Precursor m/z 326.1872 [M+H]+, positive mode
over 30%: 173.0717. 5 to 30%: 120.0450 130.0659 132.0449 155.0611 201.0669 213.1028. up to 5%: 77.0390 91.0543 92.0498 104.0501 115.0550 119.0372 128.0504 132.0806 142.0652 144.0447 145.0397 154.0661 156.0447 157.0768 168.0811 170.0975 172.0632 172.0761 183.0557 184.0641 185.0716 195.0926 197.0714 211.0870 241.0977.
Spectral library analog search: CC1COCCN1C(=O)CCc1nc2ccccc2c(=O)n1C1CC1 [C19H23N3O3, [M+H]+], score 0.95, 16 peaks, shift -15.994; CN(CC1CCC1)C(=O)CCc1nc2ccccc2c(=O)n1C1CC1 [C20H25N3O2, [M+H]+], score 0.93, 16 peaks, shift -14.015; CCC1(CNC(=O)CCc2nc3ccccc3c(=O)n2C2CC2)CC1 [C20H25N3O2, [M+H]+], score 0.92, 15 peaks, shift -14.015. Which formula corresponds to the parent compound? C19H23N3O2. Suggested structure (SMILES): CC1(C)CCN1C(=O)CCc1nc2ccccc2c(=O)n1C1CC1. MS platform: Bruker timsTOF Pro 2. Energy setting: 60 eV. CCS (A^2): 181.7.
